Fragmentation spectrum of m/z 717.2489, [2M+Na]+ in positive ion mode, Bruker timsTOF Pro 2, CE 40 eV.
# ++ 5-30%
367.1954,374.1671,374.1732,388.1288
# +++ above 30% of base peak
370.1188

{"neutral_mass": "347.1304", "formula": "C17H21N3O3S"}
